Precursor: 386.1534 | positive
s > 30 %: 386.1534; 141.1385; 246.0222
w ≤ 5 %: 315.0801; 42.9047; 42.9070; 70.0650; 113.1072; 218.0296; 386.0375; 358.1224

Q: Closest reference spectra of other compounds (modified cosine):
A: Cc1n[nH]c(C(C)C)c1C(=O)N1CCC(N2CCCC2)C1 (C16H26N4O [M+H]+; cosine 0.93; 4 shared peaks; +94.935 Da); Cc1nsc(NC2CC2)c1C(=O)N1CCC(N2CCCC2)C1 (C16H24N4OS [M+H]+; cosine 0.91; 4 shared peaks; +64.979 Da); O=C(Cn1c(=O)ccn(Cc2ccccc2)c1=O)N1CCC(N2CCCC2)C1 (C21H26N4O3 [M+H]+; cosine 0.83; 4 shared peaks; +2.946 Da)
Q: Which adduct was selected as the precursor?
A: [M+H]+
Q: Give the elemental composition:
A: C20H23N3O3S
Q: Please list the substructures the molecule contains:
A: amide, tertiary amine, benzene ring, pyrrolidine, thiazole
Q: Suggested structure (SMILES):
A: O=C(Cc1csc(-c2ccc3c(c2)OCO3)n1)N1CCC(N2CCCC2)C1
Q: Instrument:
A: Orbitrap ID-X
Q: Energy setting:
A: NCE 20
